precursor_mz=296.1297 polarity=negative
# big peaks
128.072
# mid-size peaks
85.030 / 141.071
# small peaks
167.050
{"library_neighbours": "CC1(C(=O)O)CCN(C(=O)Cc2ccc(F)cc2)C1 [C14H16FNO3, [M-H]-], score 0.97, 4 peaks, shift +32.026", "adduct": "[M-H]-", "candidate_formulas": "C18H19NO3 (+1.6 ppm), C15H20FNO4 (-2.2 ppm), C12H21F2NO5 (-6.1 ppm), C11H24NO6P (+9.6 ppm); 27 CHNOPSFCl formulas within 10 ppm", "formula": "C18H19NO3", "fragments": "141.071 C11H9-, 128.072 C6H10NO2-, 85.030 C4H5O2-", "smiles": "CC1(C(=O)O)CCN(C(=O)Cc2cccc3ccccc23)C1", "instrument": "Bruker timsTOF Pro 2", "collision_energy": "60 eV", "ccs": "175.6"}
